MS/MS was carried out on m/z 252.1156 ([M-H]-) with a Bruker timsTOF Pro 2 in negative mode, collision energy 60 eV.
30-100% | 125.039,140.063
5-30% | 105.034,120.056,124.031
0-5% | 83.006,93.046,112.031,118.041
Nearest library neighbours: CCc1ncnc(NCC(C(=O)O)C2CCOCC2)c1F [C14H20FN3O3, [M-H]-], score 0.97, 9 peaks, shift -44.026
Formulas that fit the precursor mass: C12H16FN3O2 (+0.9 ppm), C13H20NO2P (-1.1 ppm), C14H20ClNO (-1.8 ppm); 10 CHNOPSFCl formulas within 10 ppm
Elemental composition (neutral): C12H16FN3O2
Structure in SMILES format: CCc1ncnc(NC2CCCC2C(=O)O)c1F
What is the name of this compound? rac-(1R,2S)-2-[(6-ethyl-5-fluoropyrimidin-4-yl)amino]cyclopentane-1-carboxylic acid
